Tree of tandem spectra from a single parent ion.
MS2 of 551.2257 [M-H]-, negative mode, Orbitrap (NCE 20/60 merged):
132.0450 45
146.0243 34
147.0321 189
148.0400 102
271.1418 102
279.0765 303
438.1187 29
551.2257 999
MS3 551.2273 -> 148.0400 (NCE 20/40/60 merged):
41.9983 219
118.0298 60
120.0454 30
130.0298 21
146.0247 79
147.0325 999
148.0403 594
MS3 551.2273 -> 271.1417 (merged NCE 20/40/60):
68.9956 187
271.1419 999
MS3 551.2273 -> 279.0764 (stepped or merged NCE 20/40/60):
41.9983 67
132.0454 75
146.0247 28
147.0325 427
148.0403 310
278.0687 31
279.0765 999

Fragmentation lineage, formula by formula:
C30H30F3N4O3- -(C22H24F3N3O)-> C8H6NO2-
C30H30F3N4O3- -(C16H12N2O3)-> C14H18F3N2-
C30H30F3N4O3- -(C14H19F3N2)-> C16H11N2O3-
1. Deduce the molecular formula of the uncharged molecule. C30H31F3N4O3
2. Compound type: Benzenoids > Benzene and substituted derivatives > Anilides
3. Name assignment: DDR1-IN-1
4. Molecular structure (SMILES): O=C(Nc1ccc(C)c(Oc2ccc3c(c2)CC(=O)N3)c1)c1ccc(CN2CCN(CC)CC2)c(C(F)(F)F)c1
